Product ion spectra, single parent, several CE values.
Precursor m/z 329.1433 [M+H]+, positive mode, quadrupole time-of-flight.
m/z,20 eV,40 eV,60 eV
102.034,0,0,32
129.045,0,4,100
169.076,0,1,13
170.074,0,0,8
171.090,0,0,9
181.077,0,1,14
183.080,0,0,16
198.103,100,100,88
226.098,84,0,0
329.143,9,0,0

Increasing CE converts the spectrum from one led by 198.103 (C12H12N3+) to one led by 129.045 (C8H5N2+).
formula: C17H20N4OS
name: 2-[2-(thiomorpholine-4-carbonyl)pyrrolidin-1-yl]quinoxaline
smiles: O=C(C1CCCN1c1cnc2ccccc2n1)N1CCSCC1
